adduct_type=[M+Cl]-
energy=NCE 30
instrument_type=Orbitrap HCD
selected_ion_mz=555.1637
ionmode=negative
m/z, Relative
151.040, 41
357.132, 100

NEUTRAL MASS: 520.1945
FORMULA: C26H32O11
FRAGMENTS: 151.040 C8H7O3-
RDBE: 11
CLASS: Lignans, neolignans and related compounds > Lignan glycosides
NP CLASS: Shikimates and Phenylpropanoids; Lignans
GROUPS: phenol; alcohol; methoxy; glycoside; benzene ring
NAME: Symplocosin
SMILES: COc1cc(C2OCC3C(c4ccc(OC5OC(CO)C(O)C(O)C5O)c(OC)c4)OCC23)ccc1O
REPORTED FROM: Cistanche tubulosa, Cistanche phelypaea, among others
